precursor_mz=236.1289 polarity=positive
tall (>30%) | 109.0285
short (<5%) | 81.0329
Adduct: [M+H-H2O]+
Formula: C13H19NO4
Groups: carboxylic acid, amide, furan
Name: 3-[1-(3-methylfuran-2-yl)-N-(2-methylpropyl)formamido]propanoic acid
Smiles: Cc1ccoc1C(=O)N(CCC(=O)O)CC(C)C
Instrument: Bruker timsTOF Pro 2
Collision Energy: 60 eV
Ccs: 147.7
